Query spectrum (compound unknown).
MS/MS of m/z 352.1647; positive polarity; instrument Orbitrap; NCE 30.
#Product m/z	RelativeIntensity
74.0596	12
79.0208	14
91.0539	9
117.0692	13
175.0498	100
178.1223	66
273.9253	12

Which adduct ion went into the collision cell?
[M+H]+
What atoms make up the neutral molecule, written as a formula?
C20H21N3O3
Annotated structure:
Cc1nc2cc(NC(=O)N3CCOC(Cc4ccccc4)C3)ccc2o1
